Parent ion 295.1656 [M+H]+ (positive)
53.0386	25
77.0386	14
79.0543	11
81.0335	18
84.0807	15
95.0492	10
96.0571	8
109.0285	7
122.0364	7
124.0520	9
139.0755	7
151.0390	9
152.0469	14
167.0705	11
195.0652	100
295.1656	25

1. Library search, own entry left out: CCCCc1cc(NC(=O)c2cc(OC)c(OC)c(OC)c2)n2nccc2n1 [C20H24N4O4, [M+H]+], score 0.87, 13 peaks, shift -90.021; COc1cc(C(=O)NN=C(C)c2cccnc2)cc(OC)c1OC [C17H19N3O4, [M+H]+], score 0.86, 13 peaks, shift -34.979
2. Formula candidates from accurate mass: C8H22N8O2S (-1.1 ppm), C15H22N2O4 (+1.2 ppm), C8H19F5N6 (-2.8 ppm); 12 CHNOPSFCl formulas within 5 ppm
3. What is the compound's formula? C15H22N2O4
4. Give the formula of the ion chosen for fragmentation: C15H23N2O4+
5. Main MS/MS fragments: 195.0652 C10H11O4+; 152.0469 C8H8O3+; 84.0807 C5H10N+; 81.0335 C5H5O+; 53.0386 C4H5+
6. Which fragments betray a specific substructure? 84.0807 = tetrahydropyridinium (piperidine type); 77.0386 = phenyl
7. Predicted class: Benzenoids > Phenol ethers > Anisoles
8. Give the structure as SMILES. COc1cc(C(=O)NC2CCCNC2)cc(OC)c1OC
9. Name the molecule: troxipide
10. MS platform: Orbitrap ID-X, MSn scans merged into one pseudo-MS2
11. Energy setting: NCE 20/30/40/60 merged
